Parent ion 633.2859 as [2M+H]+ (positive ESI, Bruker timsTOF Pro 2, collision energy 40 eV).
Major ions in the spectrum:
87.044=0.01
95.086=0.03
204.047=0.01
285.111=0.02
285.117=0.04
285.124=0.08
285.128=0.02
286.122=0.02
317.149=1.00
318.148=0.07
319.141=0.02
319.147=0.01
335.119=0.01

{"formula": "C15H19F3N2O2", "fragments": "95.086 C7H11+", "smiles": "COCC1(C)CCN(C(=O)c2ccc(C(F)(F)F)nc2)CC1"}
